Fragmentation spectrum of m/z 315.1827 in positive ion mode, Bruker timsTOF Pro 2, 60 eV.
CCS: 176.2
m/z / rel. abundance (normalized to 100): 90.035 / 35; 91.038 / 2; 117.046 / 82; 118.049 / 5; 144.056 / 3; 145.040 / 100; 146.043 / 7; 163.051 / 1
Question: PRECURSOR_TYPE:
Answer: [M+H]+
Question: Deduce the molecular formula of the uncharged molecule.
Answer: C17H22N4O2
Question: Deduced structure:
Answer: CCCNC(=O)C1CCCN(C(=O)c2cn3ccccc3n2)C1
Question: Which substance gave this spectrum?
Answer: 1-{imidazo[1,2-a]pyridine-2-carbonyl}-N-propylpiperidine-3-carboxamide
